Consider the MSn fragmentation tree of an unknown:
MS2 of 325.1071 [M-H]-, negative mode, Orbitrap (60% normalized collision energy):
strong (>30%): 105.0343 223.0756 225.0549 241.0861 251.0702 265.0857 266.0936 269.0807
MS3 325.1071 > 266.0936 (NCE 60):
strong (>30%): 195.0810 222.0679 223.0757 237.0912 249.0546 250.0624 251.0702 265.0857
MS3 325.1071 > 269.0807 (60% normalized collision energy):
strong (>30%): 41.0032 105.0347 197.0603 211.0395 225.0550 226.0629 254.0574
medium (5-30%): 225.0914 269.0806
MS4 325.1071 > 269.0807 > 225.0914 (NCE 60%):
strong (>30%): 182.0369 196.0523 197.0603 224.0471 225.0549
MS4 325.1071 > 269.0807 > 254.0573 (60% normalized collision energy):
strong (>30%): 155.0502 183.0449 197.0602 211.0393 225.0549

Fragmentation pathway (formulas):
C19H17O5- -(C2H3O2)-> C17H14O3-
C19H17O5- -(C3H4O)-> C16H13O4- -(CO2)-> C15H13O2-
C19H17O5- -(C3H4O)-> C16H13O4- -(CH3)-> C15H10O4-
1. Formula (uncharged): C19H18O5
2. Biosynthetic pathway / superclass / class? Polyketides / Aromatic polyketides
3. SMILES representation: CC=C(C)c1cc(O)c(C)c2c1Oc1cc(O)cc(C)c1C(=O)O2
4. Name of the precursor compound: Unguinol
